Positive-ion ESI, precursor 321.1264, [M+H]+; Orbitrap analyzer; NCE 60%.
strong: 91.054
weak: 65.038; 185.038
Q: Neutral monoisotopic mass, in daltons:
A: 320.1195
Q: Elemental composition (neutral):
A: C16H20N2O3S
Q: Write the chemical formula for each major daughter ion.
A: 91.054 C7H7+
Q: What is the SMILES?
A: CCOC(=O)c1sc(NCCOCc2ccccc2)nc1C
